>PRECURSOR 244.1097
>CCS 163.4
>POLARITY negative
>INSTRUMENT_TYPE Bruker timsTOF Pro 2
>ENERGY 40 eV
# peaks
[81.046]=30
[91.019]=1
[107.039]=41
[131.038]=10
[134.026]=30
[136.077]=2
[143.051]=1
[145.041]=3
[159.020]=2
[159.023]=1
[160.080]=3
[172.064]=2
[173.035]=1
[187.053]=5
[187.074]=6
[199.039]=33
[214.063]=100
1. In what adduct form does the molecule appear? [M-H]-
2. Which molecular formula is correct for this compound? C13H15N3O2
3. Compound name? N-(3-ethoxyphenyl)-3-methyl-1H-pyrazole-5-carboxamide
4. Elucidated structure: Cc1cc(C(=O)Nc2cccc(OCC)c2)[nH]n1
